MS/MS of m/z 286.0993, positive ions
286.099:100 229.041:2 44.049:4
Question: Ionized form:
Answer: [M+H]+
Question: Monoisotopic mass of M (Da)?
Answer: 285.0920
Question: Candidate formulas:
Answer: C17H16ClNO (-0.1 ppm), C12H13F2N3O3 (-1.7 ppm), C7H19N5O3S2 (-3.2 ppm), C12H16ClF4N (+4.5 ppm); 15 CHNOPSFCl formulas within 5 ppm
Question: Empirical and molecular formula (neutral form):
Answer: C17H16ClNO
Question: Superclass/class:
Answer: Dibenzoxepines
Question: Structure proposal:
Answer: CN1CC2c3ccccc3Oc3ccc(Cl)cc3C2C1
Question: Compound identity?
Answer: Asenapine
Question: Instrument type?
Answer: Orbitrap ID-X
Question: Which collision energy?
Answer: NCE 20
